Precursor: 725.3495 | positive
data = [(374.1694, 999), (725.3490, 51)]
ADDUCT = [2M+Na]+
FORMULA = C17H25N3O5
FRAGMENTS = 374.1694 C17H25N3NaO5+
RDBE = 7
INSTRUMENT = Bruker timsTOF Pro 2
COLLISION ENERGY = 20 eV
CCS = 249.7
